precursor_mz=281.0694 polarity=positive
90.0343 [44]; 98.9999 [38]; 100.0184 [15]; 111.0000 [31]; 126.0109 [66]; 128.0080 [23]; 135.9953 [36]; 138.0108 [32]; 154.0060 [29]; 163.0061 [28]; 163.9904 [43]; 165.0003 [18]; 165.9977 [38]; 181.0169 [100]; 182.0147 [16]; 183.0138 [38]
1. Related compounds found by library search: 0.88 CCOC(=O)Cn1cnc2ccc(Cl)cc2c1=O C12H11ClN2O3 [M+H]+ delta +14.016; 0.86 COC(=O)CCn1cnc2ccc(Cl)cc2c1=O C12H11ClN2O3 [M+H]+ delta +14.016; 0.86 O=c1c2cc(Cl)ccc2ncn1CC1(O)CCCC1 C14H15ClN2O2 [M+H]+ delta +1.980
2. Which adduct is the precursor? [M+H]+
3. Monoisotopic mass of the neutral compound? 280.0615
4. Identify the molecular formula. C13H13ClN2O3
5. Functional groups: ester, benzene ring, pyrimidine, aryl chloride
6. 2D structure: CC(C)OC(=O)Cn1cnc2ccc(Cl)cc2c1=O
7. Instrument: Bruker timsTOF Pro 2
8. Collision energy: 60 eV
9. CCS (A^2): 165.3
